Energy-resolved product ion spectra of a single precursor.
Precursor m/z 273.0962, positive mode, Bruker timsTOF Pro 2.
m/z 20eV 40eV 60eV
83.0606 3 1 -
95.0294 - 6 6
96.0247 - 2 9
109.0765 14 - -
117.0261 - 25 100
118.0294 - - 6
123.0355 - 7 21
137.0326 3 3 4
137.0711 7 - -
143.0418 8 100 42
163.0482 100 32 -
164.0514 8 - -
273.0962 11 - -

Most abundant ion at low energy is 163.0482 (C6H6F3N2+); at high energy it is 117.0261 (C4H3F2N2+).
ADDUCT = [M+H]+
FRAGMENTS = 163.0482 C6H6F3N2+, 143.0418 C6H5F2N2+, 123.0355 C6H4FN2+, 117.0261 C4H3F2N2+, 109.0765 C6H9N2+
FORMULA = C11H11F3N4O
SMILES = CC(c1nc(C2CC2)no1)n1ccc(C(F)(F)F)n1
